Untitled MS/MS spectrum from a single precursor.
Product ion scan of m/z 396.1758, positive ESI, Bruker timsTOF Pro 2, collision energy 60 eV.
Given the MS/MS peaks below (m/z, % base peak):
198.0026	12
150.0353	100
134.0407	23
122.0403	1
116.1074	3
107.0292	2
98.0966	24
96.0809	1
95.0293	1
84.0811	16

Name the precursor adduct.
[M+H]+
Write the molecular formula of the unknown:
C19H26FN3O3S
Q: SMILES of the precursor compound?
O=S(=O)(c1c[nH]c2cccc(F)c12)N1CCC(OCCN2CCCC2)CC1
